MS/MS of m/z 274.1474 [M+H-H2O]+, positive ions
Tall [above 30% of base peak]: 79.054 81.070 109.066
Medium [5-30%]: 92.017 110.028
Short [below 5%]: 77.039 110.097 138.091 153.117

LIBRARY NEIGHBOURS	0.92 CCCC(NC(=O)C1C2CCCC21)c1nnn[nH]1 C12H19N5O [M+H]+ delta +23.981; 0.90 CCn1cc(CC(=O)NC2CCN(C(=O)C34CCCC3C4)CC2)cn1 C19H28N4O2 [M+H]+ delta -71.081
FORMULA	C13H25NO4S
FRAGMENTS	110.028 C2H8NO2S+; 109.066 C7H9O+; 92.017 C2H6NOS+; 81.070 C6H9+; 79.054 C6H7+
GROUPS	amide; sulfone; alcohol
SMILES	N(CCS(=O)(=O)C(C)(C)C)C(=O)C1(O)CCCCC1
INSTRUMENT	Bruker timsTOF Pro 2
COLLISION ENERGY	40 eV
CCS	163.2
